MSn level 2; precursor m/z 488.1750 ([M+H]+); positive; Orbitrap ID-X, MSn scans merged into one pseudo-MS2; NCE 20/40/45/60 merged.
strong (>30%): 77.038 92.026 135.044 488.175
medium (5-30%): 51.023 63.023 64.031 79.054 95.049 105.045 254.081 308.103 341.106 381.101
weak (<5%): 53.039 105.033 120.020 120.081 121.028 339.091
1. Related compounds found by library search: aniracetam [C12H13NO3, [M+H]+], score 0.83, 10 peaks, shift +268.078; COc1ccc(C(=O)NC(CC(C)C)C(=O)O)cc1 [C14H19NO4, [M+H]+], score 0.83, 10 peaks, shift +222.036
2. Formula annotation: C26H25N5O3S
3. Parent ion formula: C26H26N5O3S+
4. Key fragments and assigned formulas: 135.044 C8H7O2+, 92.026 C6H4O+, 77.038 C6H5+
5. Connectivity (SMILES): COc1ccccc1C(=O)Nc1ccc(-c2nnc(SCC(=O)Nc3ccc(C)cc3)n2C)cc1
